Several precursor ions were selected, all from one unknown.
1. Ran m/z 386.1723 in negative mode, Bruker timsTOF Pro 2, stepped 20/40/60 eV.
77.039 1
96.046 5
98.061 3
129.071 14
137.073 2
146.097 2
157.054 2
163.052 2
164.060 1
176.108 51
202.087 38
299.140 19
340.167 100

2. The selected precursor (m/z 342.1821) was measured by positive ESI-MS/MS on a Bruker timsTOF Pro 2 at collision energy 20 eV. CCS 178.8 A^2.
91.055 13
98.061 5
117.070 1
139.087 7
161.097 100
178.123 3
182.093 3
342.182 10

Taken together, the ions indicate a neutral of 341.1741 from 386.1723 as [M+HCOO]-, 341.1748 from 342.1821 as [M+H]+.
1. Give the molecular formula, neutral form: C19H23N3O3
2. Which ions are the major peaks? from the [M+H]+ precursor, 182.093 C8H12N3O2+, 161.097 C11H13O+, 139.087 C7H11N2O+, 98.061 C5H8NO+, 91.055 C7H7+
3. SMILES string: Cc1noc(C2CC2)c1NC(=O)NC(c1ccccc1)C1CCCO1
